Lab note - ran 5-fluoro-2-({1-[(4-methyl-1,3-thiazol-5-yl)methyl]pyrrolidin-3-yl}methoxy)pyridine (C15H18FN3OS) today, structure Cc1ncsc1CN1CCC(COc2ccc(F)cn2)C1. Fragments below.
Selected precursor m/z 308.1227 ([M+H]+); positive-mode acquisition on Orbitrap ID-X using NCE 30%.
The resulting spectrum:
peaks <- data.frame(mz = c(82.0649, 84.0805, 112.0213, 195.0948, 197.1084, 308.1231),
  intensity = c(8, 9, 100, 6, 13, 3),
  ion = c("C5H8N+", "C5H10N+", "C5H6NS+", "C10H15N2S+", "C10H14FN2O+", "C15H19FN3OS+"))
